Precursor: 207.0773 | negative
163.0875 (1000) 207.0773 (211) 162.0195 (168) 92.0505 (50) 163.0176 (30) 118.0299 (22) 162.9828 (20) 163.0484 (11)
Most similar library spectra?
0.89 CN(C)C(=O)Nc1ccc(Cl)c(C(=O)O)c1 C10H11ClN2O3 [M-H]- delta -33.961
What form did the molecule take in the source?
[M-H]-
Neutral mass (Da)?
208.0848
Formula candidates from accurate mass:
C8H14F2N2S (0.0 ppm), C10H12N2O3 (-1.0 ppm), C5H13ClN6O (+3.1 ppm)
Assigned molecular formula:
C10H12N2O3
Formula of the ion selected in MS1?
C10H11N2O3-
Which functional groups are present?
carboxylic acid, urea, benzene ring
SMILES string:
CN(C)C(=O)Nc1cccc(C(=O)O)c1
Instrument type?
Orbitrap ID-X
CE:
NCE 20%
